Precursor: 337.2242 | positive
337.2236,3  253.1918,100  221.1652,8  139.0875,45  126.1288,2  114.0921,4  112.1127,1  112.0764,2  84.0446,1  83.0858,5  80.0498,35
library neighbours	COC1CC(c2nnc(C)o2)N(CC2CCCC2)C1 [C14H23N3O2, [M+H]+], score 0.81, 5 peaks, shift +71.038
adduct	[M+H]+
candidate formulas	C10H28N10OS (+0.3 ppm), C17H28N4O3 (+2.3 ppm), C16H33ClN2O3 (-3.1 ppm); 18 CHNOPSFCl formulas within 10 ppm
formula	C17H28N4O3
smiles	COC1CC(c2nnc(C)o2)N(CC(=O)N(C)C2CCCCC2)C1
instrument	Bruker timsTOF Pro 2
collision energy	20/40/60 eV combined
ccs	183.3
